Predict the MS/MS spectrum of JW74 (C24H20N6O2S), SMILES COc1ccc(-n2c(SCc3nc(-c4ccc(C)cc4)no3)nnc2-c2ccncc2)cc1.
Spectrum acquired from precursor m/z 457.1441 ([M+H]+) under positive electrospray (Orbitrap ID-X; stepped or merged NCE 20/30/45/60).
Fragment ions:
78.0337 0.05 "C5H4N+" / 79.0416 0.06 "C5H5N+" / 105.0446 1.00 / 106.0286 0.05 / 132.0556 0.36 / 151.0212 0.17 / 165.0243 0.05 / 241.0432 0.05 / 283.0651 0.05 "C14H11N4OS+" / 297.0808 0.09 "C15H13N4OS+" / 325.0755 0.25 / 457.1439 0.21 "C24H21N6O2S+"
